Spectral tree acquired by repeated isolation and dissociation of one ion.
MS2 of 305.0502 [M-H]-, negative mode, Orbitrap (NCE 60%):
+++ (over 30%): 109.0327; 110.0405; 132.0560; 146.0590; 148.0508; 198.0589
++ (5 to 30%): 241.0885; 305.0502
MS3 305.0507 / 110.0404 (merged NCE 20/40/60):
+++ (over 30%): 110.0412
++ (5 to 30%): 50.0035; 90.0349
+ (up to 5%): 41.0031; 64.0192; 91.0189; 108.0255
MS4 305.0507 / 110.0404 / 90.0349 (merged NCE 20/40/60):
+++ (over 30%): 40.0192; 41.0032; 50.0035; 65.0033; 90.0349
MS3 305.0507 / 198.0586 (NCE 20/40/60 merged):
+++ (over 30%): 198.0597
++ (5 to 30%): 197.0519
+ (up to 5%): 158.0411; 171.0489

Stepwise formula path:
C13H10FN4O2S-, minus C7H5N3O2S gives C6H5FN-, minus FH gives C6H4N-
Formula: C13H11FN4O2S
Smiles: Cc1nnc2ccc(S(=O)(=O)Nc3ccc(F)cc3)cn12
